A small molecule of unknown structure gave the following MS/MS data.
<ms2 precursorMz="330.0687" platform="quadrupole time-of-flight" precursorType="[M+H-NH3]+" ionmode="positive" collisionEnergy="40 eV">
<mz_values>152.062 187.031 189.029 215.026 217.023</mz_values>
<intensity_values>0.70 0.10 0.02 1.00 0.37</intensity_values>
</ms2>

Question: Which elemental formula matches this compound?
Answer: C18H16ClFN2O2
Question: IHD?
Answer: 11
Question: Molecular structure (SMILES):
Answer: NC(=O)C1CC(F)CN1C(=O)c1cc(-c2ccccc2)ccc1Cl
Question: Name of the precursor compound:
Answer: (2S,4R)-1-{4-chloro-[1,1'-biphenyl]-3-carbonyl}-4-fluoropyrrolidine-2-carboxamide
